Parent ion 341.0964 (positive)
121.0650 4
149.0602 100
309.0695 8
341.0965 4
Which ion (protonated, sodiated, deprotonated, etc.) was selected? [M+H]+. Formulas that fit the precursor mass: C18H16N2O3S (+2.8 ppm), C14H16N2O8 (-4.5 ppm), C11H18F5O4P (+8.3 ppm); 98 CHNOPSFCl formulas within 10 ppm. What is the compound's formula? C18H16N2O3S. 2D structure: COC(=O)c1ccc(CSc2nnc(Cc3ccccc3)o2)cc1. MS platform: Bruker timsTOF Pro 2. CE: 20 eV. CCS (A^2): 181.8.
